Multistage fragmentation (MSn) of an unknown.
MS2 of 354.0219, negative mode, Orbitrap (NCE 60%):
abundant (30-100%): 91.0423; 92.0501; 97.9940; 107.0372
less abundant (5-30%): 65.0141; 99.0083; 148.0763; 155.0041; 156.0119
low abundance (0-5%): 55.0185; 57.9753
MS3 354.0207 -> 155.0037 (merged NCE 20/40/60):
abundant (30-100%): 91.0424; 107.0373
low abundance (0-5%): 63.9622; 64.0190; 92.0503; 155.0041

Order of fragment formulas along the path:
C13H12N3O5S2- -(C7H7N2O3S)-> C6H5NO2S-
Precursor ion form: [M-H]-. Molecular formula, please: C13H13N3O5S2. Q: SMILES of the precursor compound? O=C(O)CCC(=O)Nc1ccc(S(=O)(=O)Nc2nccs2)cc1. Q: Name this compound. succinylsulfathiazole.
